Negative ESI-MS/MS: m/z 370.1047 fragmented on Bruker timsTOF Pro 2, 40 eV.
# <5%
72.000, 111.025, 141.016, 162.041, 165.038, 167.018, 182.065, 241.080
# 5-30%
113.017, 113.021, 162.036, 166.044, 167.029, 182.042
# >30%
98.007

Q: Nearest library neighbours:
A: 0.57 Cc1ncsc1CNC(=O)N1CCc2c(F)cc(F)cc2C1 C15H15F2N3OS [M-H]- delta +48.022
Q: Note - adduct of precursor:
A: [M+HCOO]-
Q: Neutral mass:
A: 325.1060
Q: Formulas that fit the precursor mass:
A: C17H15N3O4 (+0.7 ppm), C11H20ClF4NO3 (-0.9 ppm), C15H17F2N3OS (+1.4 ppm), C10H12F5N7 (-2.9 ppm), C15H14F3N3O2 (+8.3 ppm); 57 CHNOPSFCl formulas within 10 ppm
Q: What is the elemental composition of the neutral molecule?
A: C15H17F2N3OS
Q: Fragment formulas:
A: 182.042 C9H6F2NO-, 167.029 C7H7N2OS-, 166.044 C7H8N3S-, 162.036 C9H5FNO-, 113.021 C6H3F2-, 98.007 C4H4NS-
Q: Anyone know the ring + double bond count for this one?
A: 8
Q: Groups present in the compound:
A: urea; benzene ring; thiazole; aryl fluoride
Q: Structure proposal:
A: Fc1ccc(C(C)NC(=O)NC(C)c2nc(C)cs2)c(F)c1
Q: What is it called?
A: 1-[1-(2,4-difluorophenyl)ethyl]-3-[1-(4-methyl-1,3-thiazol-2-yl)ethyl]urea
